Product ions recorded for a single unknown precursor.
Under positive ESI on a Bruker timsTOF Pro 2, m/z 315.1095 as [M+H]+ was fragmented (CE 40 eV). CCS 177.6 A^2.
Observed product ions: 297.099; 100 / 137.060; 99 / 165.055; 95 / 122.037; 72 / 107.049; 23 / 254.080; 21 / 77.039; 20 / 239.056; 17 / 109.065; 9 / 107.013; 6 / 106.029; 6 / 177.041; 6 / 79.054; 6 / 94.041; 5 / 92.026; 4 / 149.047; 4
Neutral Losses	H2O (water) to 297.099
Formula	C15H14N4O4
Name	N-[5-(furan-3-yl)-4H-1,2,4-triazol-3-yl]-3,5-dimethoxybenzamide
Smiles	COc1cc(OC)cc(C(=O)Nc2nnc(-c3ccoc3)[nH]2)c1
